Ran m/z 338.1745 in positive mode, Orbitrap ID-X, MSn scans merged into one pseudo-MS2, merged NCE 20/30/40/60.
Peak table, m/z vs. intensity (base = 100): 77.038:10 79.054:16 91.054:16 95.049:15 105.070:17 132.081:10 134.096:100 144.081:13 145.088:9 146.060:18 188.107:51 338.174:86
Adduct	[M+H]+
Neutral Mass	337.1678
Precursor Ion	C21H24NO3+
Fragments	188.107 C12H14NO+, 146.060 C9H8NO+, 134.096 C9H12N+
Diagnostic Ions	77.038 = phenyl
Formula	C21H23NO3
Rdbe	11
Groups	ester; lactam; benzene ring
Smiles	Cc1ccc(OC(=O)C2CC(=O)N(c3ccc(C)c(C)c3)C2)cc1C
Name	3,4-dimethylphenyl 1-(3,4-dimethylphenyl)-5-oxo-3-pyrrolidinecarboxylate
